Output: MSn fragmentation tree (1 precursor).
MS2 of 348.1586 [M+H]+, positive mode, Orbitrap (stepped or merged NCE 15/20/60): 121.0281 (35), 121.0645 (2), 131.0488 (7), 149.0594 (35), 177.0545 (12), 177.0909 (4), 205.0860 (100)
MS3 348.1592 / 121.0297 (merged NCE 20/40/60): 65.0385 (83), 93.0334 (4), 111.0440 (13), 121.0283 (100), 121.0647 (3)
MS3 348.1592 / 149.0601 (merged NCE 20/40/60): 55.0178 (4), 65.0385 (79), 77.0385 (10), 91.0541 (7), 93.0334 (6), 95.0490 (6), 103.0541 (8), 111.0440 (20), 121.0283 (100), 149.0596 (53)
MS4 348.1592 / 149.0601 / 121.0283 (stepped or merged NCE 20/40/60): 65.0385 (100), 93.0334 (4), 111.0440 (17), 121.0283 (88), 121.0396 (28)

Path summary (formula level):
C22H22NO3+, minus C13H13NO gives C9H9O2+, minus C2H4 gives C7H5O2+
FORMULA	C22H21NO3
SMILES	C(CC(=O)c1ccc(OCC)cc1)C(=O)Nc1cccc2ccccc12
